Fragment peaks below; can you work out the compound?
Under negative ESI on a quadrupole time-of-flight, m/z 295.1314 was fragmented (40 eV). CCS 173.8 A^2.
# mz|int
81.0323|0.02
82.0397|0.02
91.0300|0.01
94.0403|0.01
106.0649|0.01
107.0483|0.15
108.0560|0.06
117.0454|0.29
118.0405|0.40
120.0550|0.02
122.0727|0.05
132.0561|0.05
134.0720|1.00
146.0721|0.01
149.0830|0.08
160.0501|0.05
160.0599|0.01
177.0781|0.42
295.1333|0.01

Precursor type [M-H]-; M(neutral) = 295.1314 + 1.0073 = 296.1387 Da.
Taking C15H16N6O from the 30 candidates at 10 ppm (+0.4 ppm error, RDBE 11).
Interpretation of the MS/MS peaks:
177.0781 C8H9N4O-, loss of C7H6N2
160.0501 C8H6N3O-, loss of C7H9N3
149.0830 C7H9N4-, loss of C8H6N2O
134.0720 C7H8N3-, loss of C8H7N3O
132.0561 C7H6N3-, loss of C8H9N3O
122.0727 C6H8N3-, loss of C9H7N3O
118.0405 C6H4N3-, loss of C9H11N3O
117.0454 C7H5N2-, loss of C8H10N4O
108.0560 C5H6N3-, loss of C10H9N3O
Bond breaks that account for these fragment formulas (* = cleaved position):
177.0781 *C(=O)N1CCCCC1c1nc[nH]n1
160.0501 *N(*)C(=O)c1ccc(C#N)c(C)n1
149.0830 *N1CCCCC1c1nc[nH]n1
134.0720 *CCCCC(*)c1nc[nH]n1
Identity: 2-methyl-6-[2-(1H-1,2,4-triazol-3-yl)piperidine-1-carbonyl]pyridine-3-carbonitrile, C15H16N6O, structure n1c[nH]nc1C1CCCCN1C(=O)c1ccc(C#N)c(C)n1.
